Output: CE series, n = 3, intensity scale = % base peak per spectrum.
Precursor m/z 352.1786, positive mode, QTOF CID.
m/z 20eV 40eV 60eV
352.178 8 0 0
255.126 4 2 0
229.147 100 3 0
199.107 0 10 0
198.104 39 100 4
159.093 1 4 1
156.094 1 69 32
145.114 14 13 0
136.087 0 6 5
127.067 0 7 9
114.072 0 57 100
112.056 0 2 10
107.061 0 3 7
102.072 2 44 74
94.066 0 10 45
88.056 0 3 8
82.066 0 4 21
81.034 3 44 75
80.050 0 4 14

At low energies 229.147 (C10H18FN4O+) dominates the spectrum; 114.072 (C6H9FN+) does so at high energies.
1. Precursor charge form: [M+H]+
2. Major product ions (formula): 229.147 C10H18FN4O+; 198.104 C9H13FN3O+; 156.094 C7H11FN3+; 145.114 C7H14FN2+; 114.072 C6H9FN+; 112.056 C6H7FN+; 102.072 C5H9FN+; 82.066 C5H8N+
3. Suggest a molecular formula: C16H22FN5O3
4. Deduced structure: Cc1nc(CN2CC(F)CC2CN(C)C(=O)NCc2ccco2)no1
